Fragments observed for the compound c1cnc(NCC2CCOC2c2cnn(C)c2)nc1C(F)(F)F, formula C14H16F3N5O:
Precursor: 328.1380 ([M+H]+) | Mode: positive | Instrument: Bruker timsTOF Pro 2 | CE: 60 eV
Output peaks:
94.0654; 0.43
95.0607; 0.48
102.0154; 0.76
121.0764; 0.47
122.0841; 0.42
123.0918; 0.32
129.0263; 0.78
135.0921; 0.25
147.0169; 0.24
153.1029; 0.32
156.0374; 0.69
176.0439; 1.00
